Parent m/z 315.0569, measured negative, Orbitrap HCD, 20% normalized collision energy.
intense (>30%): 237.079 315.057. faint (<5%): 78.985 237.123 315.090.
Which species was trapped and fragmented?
[M-H]-
Q: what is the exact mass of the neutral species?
316.0648
Candidate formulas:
C13H17ClN2O3S (-2.1 ppm), C14H9F5N2O (+2.1 ppm), C12H14F5O2P (-3.1 ppm), C10H17FO8S (+4.3 ppm); 39 CHNOPSFCl formulas within 5 ppm
Give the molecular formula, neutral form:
C13H17ClN2O3S
Identify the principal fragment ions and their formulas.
237.079 C12H14ClN2O-
Functional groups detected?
amide; sulfonamide; benzene ring; piperidine; aryl chloride
Proposed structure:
Clc1cccc(C(=O)NC2CCCN(S(C)(=O)=O)C2)c1
What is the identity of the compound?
3-chloro-N-(1-methylsulfonylpiperidin-3-yl)benzamide
